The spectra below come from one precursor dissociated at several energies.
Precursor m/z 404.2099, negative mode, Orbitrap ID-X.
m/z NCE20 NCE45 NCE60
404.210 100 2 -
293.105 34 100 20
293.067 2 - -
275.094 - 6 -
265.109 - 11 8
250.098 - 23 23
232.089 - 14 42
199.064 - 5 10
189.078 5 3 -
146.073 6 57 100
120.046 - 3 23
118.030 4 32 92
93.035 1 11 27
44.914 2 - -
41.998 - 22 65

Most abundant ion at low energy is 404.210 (C23H26N5O2-); at high energy it is 146.073 (C8H8N3-).
ADDUCT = [M-H]-
FRAGMENTS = 293.105 C16H13N4O2-; 265.109 C15H13N4O-; 250.098 C15H12N3O-; 199.064 C10H7N4O-; 146.073 C8H8N3-; 120.046 C7H6NO-; 118.030 C7H4NO-; 93.035 C6H5O-
FORMULA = C23H27N5O2
SMILES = Cc1cc(C(=O)NC2CC3(CCN(C)CC3)Oc3ccccc32)c2c(C)[nH]nc2n1
